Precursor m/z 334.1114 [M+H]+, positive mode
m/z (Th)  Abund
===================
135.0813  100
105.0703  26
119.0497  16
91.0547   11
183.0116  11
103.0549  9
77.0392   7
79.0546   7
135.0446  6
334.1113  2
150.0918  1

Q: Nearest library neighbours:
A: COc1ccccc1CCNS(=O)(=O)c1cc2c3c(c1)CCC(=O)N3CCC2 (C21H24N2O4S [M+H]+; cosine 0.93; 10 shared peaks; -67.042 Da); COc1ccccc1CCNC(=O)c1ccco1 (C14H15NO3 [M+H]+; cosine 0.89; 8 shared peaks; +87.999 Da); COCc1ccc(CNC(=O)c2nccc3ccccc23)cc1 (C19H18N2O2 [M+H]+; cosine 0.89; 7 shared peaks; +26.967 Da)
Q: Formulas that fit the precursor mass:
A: C17H19NO4S (+1.9 ppm), C20H16ClN3 (+2.5 ppm), C17H16FNO5 (+8.6 ppm); 69 CHNOPSFCl formulas within 10 ppm
Q: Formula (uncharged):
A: C17H19NO4S
Q: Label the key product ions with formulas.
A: 183.0116 C8H7O3S+, 135.0813 C9H11O+, 119.0497 C8H7O+, 105.0703 C8H9+, 103.0549 C8H7+, 91.0547 C7H7+, 79.0546 C6H7+, 77.0392 C6H5+
Q: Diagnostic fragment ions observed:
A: 91.0547 = benzyl/tropylium; 77.0392 = phenyl
Q: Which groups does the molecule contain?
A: methoxy; sulfonamide; benzene ring
Q: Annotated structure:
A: S(=O)(=O)(NCCc1ccccc1OC)c1ccc2c(c1)CCO2
Q: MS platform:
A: Bruker timsTOF Pro 2
Q: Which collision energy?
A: 20/40/60 eV combined
Q: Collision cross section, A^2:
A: 172.1
